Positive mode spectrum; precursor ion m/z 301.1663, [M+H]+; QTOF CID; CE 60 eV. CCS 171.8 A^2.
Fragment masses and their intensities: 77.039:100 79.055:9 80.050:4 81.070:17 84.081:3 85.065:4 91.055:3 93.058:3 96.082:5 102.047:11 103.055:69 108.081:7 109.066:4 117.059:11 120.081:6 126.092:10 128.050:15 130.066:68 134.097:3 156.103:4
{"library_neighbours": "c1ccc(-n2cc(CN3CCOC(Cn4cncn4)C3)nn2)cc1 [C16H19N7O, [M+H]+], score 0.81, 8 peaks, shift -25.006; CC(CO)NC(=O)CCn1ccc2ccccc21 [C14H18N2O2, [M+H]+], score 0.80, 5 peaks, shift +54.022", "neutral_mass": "300.1586", "candidate_formulas": "C16H20N4O2 (+1.3 ppm), C11H20F4N4O (+5.7 ppm), C10H25ClN4O4 (+8.6 ppm), C14H19F3N4 (+9.5 ppm); 26 CHNOPSFCl formulas within 10 ppm", "formula": "C16H20N4O2", "diagnostic_ions": "77.039 = phenyl", "smiles": "O=C(O)CCC1CCCN1Cc1cn(-c2ccccc2)nn1"}
